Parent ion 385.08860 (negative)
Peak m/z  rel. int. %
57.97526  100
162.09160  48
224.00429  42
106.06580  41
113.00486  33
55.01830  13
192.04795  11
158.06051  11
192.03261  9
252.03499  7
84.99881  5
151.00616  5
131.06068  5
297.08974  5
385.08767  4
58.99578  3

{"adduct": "[M-H]-", "formula": "C19H19ClN4OS", "fragments": "224.00429 C9H7ClN3S-, 162.09160 C10H12NO-, 106.06580 C7H8N-", "rdbe": "12", "smiles": "Clc1cccc(-n2c(C)nnc2SC(C)C(=O)Nc2ccc(C)cc2)c1", "instrument": "Orbitrap ID-X, MSn scans merged into one pseudo-MS2", "collision_energy": "merged NCE 15/20/40/60"}
